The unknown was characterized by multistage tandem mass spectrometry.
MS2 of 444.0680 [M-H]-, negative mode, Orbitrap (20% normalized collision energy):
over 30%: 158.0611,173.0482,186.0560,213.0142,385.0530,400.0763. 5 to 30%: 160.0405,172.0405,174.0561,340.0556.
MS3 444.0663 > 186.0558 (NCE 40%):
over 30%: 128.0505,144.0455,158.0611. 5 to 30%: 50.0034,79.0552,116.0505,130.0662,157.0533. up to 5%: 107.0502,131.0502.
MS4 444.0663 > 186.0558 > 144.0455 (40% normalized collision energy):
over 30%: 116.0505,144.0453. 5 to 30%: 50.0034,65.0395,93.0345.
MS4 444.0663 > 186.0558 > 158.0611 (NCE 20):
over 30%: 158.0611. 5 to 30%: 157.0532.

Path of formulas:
C20H12F6NO4- -(C9H4F6O2)-> C11H8NO2- -(C2H2O)-> C9H6NO-
C20H12F6NO4- -(C9H4F6O2)-> C11H8NO2- -(CO)-> C10H8NO-
- Molecular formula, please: C20H13F6NO4
- Molecule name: PROTAC ERRalpha ligand 2
- Canonical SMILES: COc1cc(C=C(C#N)C(=O)O)ccc1OCc1ccc(C(F)(F)F)cc1C(F)(F)F
